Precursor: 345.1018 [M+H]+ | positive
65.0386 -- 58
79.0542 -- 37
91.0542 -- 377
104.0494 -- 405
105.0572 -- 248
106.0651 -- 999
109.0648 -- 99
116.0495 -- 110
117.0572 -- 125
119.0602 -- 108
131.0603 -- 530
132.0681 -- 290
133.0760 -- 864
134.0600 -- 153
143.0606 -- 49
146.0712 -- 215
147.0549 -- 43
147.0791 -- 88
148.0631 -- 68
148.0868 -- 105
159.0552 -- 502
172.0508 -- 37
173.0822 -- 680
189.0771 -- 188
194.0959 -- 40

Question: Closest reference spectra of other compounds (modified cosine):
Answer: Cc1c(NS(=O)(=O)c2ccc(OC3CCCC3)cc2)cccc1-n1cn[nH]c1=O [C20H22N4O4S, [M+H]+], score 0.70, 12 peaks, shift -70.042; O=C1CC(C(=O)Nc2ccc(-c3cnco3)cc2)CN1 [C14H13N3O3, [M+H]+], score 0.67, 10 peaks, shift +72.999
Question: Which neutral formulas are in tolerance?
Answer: C16H16N4O3S (+0.6 ppm), C13H20ClF3N2OS (+2.4 ppm), C18H17ClF4 (-2.8 ppm), C11H16F4N4O2S (+4.4 ppm), C15H20O7S (+4.5 ppm); 45 CHNOPSFCl formulas within 5 ppm
Question: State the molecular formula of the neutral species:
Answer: C16H16N4O3S
Question: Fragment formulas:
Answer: 173.0822 C9H9N4+; 159.0552 C9H7N2O+; 106.0651 C7H8N+
Question: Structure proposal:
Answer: Cc1ccc(S(=O)(=O)Nc2cccc(-n3cn[nH]c3=O)c2C)cc1
Question: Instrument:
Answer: Orbitrap ID-X
Question: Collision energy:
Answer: NCE 60
